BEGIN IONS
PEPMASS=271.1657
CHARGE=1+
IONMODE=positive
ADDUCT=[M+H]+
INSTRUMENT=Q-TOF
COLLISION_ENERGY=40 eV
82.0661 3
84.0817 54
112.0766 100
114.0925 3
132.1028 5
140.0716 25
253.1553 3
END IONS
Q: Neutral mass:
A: 270.1580
Q: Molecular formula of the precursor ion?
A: C13H23N2O4+
Q: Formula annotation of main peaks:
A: 140.0716 C7H10NO2+, 112.0766 C6H10NO+, 84.0817 C5H10N+
Q: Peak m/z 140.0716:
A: C7H10NO2+
Q: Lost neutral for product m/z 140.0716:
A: C6H13NO2
Q: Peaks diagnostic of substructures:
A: 84.0817 = tetrahydropyridinium (piperidine type)
Q: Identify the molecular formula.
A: C13H22N2O4
Q: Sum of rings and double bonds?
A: 4
Q: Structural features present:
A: amide; lactam; alcohol; methoxy; pyrrolidine
Q: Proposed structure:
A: COC1CC(CO)N(C(=O)CN2CCCCC2=O)C1
